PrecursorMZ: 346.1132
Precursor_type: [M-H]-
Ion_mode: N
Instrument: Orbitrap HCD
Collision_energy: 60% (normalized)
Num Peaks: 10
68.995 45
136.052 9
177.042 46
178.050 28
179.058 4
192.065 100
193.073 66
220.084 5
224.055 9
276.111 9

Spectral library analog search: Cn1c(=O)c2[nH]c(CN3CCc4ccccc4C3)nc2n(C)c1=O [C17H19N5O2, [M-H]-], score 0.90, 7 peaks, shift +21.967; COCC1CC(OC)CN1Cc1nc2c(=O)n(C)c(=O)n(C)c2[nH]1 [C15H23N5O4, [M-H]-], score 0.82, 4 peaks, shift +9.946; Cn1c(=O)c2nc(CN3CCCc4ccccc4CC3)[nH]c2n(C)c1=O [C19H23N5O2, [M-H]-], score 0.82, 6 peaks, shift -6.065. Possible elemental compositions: C13H16F3N5O3 (-0.1 ppm), C9H22ClN5O7 (-0.9 ppm), C12H20F3NO7 (+3.7 ppm); 36 CHNOPSFCl formulas within 5 ppm. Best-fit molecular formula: C13H16F3N5O3. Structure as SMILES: Cn1c(=O)c2[nH]c(CN3CCC(O)(C(F)(F)F)C3)nc2n(C)c1=O.
